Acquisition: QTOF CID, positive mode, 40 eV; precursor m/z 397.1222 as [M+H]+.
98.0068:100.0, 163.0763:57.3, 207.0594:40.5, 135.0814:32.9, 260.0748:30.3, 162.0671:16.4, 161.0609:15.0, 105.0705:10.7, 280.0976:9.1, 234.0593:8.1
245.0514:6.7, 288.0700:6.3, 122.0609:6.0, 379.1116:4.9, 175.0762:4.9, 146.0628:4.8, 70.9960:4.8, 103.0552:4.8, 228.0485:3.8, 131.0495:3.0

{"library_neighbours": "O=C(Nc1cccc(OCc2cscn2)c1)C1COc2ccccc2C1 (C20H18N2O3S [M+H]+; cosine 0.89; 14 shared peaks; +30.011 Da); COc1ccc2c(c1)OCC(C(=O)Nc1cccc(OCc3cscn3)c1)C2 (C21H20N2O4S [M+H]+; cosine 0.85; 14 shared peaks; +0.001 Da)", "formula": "C21H20N2O4S", "precursor_ion": "C21H21N2O4S+", "fragments": "260.0748 C14H14NO2S+, 207.0594 C10H11N2OS+, 163.0763 C10H11O2+, 162.0671 C10H10O2+, 161.0609 C10H9O2+, 135.0814 C9H11O+, 105.0705 C8H9+, 98.0068 C4H4NS+", "name": "6-methoxy-N-{3-[(1,3-thiazol-4-yl)methoxy]phenyl}-3,4-dihydro-2H-1-benzopyran-3-carboxamide", "smiles": "COc1ccc2c(c1)CC(C(=O)Nc1cccc(OCc3cscn3)c1)CO2"}
